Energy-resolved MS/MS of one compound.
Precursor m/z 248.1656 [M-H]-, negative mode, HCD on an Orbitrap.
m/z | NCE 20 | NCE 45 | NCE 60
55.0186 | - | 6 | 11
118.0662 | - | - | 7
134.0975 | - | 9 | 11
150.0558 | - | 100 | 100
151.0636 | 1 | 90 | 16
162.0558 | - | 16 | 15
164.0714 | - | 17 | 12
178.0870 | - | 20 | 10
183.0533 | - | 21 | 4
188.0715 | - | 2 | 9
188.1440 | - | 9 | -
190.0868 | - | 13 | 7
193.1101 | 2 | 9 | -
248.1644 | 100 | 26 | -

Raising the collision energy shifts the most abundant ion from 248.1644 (C15H22NO2-) to 150.0558 (C8H8NO2-).
FRAGMENTS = 190.0868 C11H12NO2-, 178.0870 C10H12NO2-, 164.0714 C9H10NO2-, 162.0558 C9H8NO2-, 151.0636 C8H9NO2-, 150.0558 C8H8NO2-, 134.0975 C9H12N-
FORMULA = C15H23NO2
SMILES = CC(C)=CCc1[nH]c(O)c(C)c(=O)c1CCCC
